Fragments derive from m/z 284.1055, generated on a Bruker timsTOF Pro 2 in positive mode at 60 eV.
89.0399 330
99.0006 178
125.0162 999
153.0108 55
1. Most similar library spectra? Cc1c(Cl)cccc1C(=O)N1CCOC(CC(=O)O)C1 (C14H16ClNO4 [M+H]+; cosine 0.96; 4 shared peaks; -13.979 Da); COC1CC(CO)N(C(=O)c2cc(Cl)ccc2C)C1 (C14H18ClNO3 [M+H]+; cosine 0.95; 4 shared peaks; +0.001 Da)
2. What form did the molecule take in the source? [M+H]+
3. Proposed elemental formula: C14H18ClNO3
4. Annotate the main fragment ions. 153.0108 C8H6ClO+, 125.0162 C7H6Cl+, 89.0399 C7H5+
5. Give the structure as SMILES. COC1CC(CO)N(C(=O)c2cccc(Cl)c2C)C1
